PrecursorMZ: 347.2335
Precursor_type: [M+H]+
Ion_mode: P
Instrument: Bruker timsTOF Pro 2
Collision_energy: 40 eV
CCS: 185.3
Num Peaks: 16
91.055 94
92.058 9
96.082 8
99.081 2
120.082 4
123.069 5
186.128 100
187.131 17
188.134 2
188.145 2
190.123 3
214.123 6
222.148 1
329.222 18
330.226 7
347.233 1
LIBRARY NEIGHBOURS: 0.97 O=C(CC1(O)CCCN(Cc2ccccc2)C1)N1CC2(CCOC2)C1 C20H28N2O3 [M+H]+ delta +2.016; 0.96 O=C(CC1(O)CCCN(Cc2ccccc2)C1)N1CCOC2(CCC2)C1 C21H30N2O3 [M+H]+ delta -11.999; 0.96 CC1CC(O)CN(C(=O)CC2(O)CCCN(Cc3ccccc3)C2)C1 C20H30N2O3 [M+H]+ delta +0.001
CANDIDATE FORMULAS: C13H30N8OS (-0.3 ppm), C20H30N2O3 (+1.7 ppm), C10H28F2N8O3 (+2.8 ppm), C20H30F4 (-6.2 ppm), C16H26N8O (+9.4 ppm); 20 CHNOPSFCl formulas within 10 ppm
FORMULA: C20H30N2O3
PRECURSOR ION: C20H31N2O3+
NEUTRAL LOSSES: H2O (water) to 329.222
DIAGNOSTIC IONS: 91.055 = benzyl/tropylium
SMILES: CC(NC(=O)CC1(O)CCCN(Cc2ccccc2)C1)C1CCOC1
